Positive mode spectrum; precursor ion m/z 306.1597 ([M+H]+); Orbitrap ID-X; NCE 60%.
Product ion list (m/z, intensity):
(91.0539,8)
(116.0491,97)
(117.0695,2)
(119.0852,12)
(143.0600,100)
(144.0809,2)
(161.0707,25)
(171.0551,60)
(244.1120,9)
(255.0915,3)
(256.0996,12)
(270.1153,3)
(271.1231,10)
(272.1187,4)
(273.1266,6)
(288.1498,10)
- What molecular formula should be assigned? C19H19N3O
- SMILES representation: Cc1cc(C)c(NC(=O)c2cc3ccccc3nc2N)c(C)c1
- Substance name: 2-amino-N-(2,4,6-trimethylphenyl)quinoline-3-carboxamide
